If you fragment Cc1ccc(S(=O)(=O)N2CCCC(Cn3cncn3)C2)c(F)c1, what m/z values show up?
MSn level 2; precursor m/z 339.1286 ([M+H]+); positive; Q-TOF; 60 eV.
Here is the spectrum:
m/z 109.0453|100 [C7H6F+] 125.0402|33 83.0296|23 173.0074|16 [C7H6FO2S+] 97.0455|10 [C6H6F+] 137.0515|8 96.0815|5 [C6H10N+] 82.0659|5 [C5H8N+]
